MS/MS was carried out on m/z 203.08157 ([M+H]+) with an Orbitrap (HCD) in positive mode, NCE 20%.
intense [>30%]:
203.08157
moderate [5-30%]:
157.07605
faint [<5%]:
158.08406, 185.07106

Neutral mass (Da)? 202.0742
Possible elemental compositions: C11H10N2O2 (+0.3 ppm), C8H14ClF3 (+3.4 ppm), C6H13F3N2S (-4.3 ppm), C6H11ClN6 (+4.6 ppm)
Composition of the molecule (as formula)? C11H10N2O2
Ion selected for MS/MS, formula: C11H11N2O2+
Main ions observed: 157.07605 C10H9N2+
Candidate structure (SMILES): O=C(O)Cc1ccc(-n2cccn2)cc1
